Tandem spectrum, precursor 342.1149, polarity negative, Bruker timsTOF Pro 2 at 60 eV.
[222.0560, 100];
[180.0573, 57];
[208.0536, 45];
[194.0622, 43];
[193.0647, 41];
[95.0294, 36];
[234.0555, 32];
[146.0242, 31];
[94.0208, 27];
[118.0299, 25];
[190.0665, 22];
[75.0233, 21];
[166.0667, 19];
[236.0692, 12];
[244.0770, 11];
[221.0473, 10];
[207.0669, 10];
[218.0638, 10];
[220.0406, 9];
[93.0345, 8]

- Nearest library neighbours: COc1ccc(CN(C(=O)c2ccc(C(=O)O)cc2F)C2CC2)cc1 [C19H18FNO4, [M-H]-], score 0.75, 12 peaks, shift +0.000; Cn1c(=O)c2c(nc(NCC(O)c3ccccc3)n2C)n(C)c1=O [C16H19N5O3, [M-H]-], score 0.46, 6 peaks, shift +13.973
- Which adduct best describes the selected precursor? [M-H]-
- Uncharged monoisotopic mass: 343.1220
- What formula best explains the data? C19H18FNO4
- RDBE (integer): 11
- Resolved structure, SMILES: O(C)c1ccccc1CN(C(=O)c1ccc(C(=O)O)cc1F)C1CC1
